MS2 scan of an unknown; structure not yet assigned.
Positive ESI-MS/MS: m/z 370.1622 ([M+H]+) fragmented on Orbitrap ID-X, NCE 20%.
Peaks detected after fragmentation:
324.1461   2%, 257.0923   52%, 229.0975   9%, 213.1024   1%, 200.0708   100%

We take [M+H]+, so the intact neutral weighs 370.1622 - 1.0073 = 369.1549 Da.
How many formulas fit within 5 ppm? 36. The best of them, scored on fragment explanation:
C17H19N7O3 0.0 ppm, 100%
C10H25ClN9O2P -2.2 ppm, 100%
C11H25Cl2N9O -2.7 ppm, 100%
Coverage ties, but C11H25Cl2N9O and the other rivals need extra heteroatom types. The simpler C17H19N7O3 is right (0.0 ppm; RDBE 12).
Fragment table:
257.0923 C14H13N2O3+, loss of C3H7N5
229.0975 C13H13N2O2+, loss of C4H7N5O
200.0708 C12H10NO2+, loss of C5H10N6O
We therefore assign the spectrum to CC12CCC(=O)N1c1ccccc1C(=O)N2CC(=O)NCCn1ncnn1, a compound of formula C17H19N7O3.
